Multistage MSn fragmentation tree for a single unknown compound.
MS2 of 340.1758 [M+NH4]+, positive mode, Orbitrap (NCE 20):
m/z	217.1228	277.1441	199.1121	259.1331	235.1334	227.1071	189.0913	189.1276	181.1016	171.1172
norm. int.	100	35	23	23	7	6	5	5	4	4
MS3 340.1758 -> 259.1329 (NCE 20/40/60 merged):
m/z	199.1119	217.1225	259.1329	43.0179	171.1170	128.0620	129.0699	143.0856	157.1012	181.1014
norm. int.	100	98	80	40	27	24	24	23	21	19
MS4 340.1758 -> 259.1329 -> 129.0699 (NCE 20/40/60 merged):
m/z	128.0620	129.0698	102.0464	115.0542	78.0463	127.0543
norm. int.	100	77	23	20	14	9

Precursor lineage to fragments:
C17H26NO6+ -(CH7NO3)-> C16H19O3+ -(C6H10O3)-> C10H9+
Proposed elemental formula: C17H22O6
Common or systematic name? Solstitialin A 13-acetate
Structure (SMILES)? C=C1CCC2C(OC(=O)C2(O)COC(C)=O)C2C(=C)C(O)CC12
